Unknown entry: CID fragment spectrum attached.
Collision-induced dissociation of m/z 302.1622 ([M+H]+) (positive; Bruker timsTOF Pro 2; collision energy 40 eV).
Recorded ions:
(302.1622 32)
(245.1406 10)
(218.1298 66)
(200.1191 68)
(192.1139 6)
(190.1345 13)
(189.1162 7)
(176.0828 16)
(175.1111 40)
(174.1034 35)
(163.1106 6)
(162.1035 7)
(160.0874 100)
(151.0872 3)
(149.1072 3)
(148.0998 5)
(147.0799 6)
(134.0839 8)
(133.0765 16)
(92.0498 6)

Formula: C15H19N5O2
Rdbe: 9
Groups: alcohol; aniline nitrogen; pyrrolidine; pyrimidine
Smiles: Cc1cc(N2CC(O)CC2c2nc(C)no2)nc(C2CC2)n1
